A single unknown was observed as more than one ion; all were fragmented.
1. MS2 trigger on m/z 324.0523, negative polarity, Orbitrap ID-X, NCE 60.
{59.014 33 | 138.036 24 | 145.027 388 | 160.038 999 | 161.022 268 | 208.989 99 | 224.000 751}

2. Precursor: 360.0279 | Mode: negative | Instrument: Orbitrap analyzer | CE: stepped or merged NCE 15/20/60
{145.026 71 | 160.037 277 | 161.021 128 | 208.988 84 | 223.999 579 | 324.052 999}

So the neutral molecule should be 325.0596 from 324.0523 as [M-H]-; 325.0585 from 360.0279 as [M+Cl]-.
formula	C12H14F3NO4S
fragments	from the [M+Cl]- precursor, 324.052 C12H13F3NO4S-
smiles	O=S(=O)(NCC1(O)CCOC1)c1ccc(C(F)(F)F)cc1
